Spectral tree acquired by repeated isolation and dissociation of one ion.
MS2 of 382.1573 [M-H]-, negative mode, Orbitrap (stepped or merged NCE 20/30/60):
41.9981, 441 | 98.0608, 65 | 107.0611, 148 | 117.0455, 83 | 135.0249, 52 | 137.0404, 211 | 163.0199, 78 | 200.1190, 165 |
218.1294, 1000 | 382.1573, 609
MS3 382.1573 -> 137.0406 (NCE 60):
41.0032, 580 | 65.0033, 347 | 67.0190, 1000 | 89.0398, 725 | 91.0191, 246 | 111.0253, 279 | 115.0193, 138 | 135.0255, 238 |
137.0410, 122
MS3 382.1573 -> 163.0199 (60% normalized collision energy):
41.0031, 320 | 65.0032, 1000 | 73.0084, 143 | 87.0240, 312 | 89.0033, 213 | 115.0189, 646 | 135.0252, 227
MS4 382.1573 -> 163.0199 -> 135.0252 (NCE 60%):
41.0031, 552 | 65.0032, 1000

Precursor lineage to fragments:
C21H21FN3O3- -(C13H15N3O2)-> C8H6FO-
C21H21FN3O3- -(C12H17N3O)-> C9H4FO2- -(CO)-> C8H4FO-
{"formula": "C21H22FN3O3", "smiles": "C(=O)(Nc1ccccc1N1CCC(C(N)=O)CC1)C1Cc2cc(F)ccc2O1"}
